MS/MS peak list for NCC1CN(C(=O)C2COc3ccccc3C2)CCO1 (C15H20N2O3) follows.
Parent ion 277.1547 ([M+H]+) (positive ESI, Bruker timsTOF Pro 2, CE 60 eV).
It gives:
77.039, 0.37 [C6H5+] | 79.055, 0.34 [C6H7+] | 91.054, 0.03 [C7H7+] | 100.076, 0.04 [C5H10NO+] | 103.055, 0.31 [C8H7+] | 105.070, 1.00 [C8H9+] | 115.055, 0.04 [C9H7+] | 133.065, 0.08 [C9H9O+]
